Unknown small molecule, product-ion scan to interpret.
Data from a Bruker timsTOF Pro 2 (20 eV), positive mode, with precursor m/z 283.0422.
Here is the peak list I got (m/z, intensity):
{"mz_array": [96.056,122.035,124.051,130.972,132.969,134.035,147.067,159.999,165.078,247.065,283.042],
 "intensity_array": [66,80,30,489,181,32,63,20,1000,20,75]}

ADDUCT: [M+H]+
FORMULA: C11H11ClN4OS
SMILES: CN(Cc1ccc(Cl)s1)C(=O)c1nccnc1N
